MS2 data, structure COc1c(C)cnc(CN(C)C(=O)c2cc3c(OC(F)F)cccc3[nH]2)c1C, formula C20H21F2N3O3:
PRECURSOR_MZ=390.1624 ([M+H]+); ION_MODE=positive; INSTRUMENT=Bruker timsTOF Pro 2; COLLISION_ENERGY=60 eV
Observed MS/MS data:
Low abundance [≤ 5 %]: 79.054, 94.041, 105.034 [C7H5O+], 118.065 [C8H8N+], 132.044 [C8H6NO+], 135.068 [C8H9NO+], 138.092 [C8H12NO+], 160.039 [C9H6NO2+] | Less abundant [5–30 %]: 77.039 [C6H5+], 91.054 [C7H7+], 155.030, 181.134 [C10H17N2O+], 182.041 [C9H6F2NO+], 210.036 [C10H6F2NO2+] | Abundant [> 30 %]: 93.070, 120.081 [C8H10N+], 150.092 [C9H12NO+]
Collision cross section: 196.9
